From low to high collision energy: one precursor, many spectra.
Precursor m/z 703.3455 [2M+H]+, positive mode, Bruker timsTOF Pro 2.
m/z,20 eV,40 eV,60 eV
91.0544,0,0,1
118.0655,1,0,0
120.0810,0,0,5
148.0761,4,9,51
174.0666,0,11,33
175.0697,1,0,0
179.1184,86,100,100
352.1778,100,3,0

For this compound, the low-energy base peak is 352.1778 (C19H22N5O2+) and the high-energy base peak is 179.1184 (C10H15N2O+).
{"formula": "C19H21N5O2", "smiles": "CNC(=O)c1ccc(CN(C)Cc2c(O)nnn2-c2ccccc2)cc1", "name": "4-({[(4-hydroxy-1-phenyl-1H-1,2,3-triazol-5-yl)methyl](methyl)amino}methyl)-N-methylbenzamide"}
